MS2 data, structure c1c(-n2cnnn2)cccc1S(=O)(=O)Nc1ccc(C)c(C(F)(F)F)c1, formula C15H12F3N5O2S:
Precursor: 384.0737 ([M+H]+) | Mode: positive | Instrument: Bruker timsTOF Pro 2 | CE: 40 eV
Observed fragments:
m/z (Th): 90.034,91.042,106.065,117.046,118.053,119.061,127.036,134.041,146.059,147.042,152.032,154.047,155.056,174.053,252.093,321.052
int: 5,5,8,26,65,74,100,5,6,23,5,22,15,77,6,21
ann: -,-,C7H8N+,-,-,-,-,-,-,C7H6F3+,-,-,-,C8H7F3N+,-,-
